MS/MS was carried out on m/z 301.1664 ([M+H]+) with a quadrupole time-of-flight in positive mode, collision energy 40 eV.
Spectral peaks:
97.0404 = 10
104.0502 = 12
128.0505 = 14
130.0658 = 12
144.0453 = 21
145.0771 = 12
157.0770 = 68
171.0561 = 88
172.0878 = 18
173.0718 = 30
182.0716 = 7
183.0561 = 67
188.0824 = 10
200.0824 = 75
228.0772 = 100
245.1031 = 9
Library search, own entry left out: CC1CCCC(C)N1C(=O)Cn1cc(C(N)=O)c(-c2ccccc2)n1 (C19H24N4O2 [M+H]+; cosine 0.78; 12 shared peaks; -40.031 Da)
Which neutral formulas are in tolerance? C9H20N10S (-0.6 ppm), C8H22ClFN8O (+0.7 ppm), C16H20N4O2 (+1.7 ppm), C13H24N4O2S (-9.6 ppm); 26 CHNOPSFCl formulas within 10 ppm
Formula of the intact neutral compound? C16H20N4O2
Main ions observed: 228.0772 C12H10N3O2+, 200.0824 C11H10N3O+, 171.0561 C10H7N2O+
Q: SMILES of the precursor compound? CC(C)(C)NC(=O)Cn1cc(C(N)=O)c(-c2ccccc2)n1
